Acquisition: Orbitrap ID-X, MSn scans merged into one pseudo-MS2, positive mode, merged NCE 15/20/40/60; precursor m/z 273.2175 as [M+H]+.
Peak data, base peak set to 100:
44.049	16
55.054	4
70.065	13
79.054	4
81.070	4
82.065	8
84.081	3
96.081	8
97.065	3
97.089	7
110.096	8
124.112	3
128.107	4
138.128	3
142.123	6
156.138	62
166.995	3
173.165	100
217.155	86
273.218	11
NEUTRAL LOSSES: C4H8 (butene) to 217.155; C5H8O2 (a Boc group, as isobutene + CO2) to 173.165
FORMULA: C14H28N2O3
SMILES: CN(C(=O)OC(C)(C)C)C(CN)CC1CCCOC1
